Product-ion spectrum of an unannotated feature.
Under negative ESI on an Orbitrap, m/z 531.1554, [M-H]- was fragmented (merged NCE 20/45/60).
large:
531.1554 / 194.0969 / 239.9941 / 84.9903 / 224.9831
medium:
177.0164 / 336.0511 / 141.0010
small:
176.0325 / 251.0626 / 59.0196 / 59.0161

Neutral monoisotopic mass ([M-H]-): 531.1554 + 1.0073 = 532.1627 Da
formula_candidates=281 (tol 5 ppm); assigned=C27H27F3N2O4S; error=-3.2 ppm; rdbe=14
MS2 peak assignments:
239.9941 C10H4F2NO2S-, loss of C17H22FNO2
194.0969 C14H12N-, loss of C13H14F3NO4S
84.9903 CF3O-, loss of C26H26N2O3S
Observed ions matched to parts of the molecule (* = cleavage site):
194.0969 *N1c2ccccc2CCc2ccccc21
84.9903 *OC(F)(F)F
These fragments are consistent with SMAP-2, C27H27F3N2O4S (O=S(=O)(NC1CCCC(N2c3ccccc3CCc3ccccc32)C1O)c1ccc(OC(F)(F)F)cc1).
